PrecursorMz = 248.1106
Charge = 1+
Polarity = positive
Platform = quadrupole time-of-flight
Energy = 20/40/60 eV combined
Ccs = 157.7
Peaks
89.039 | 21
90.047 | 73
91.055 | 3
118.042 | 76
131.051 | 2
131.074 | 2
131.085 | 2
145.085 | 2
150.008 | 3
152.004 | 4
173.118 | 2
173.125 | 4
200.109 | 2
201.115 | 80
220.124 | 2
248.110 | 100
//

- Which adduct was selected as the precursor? [M+H-NH3]+
- Which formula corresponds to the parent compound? C14H20N2OS
- Proposed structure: CSCc1ccc(C(=O)N2CCCC2CN)cc1
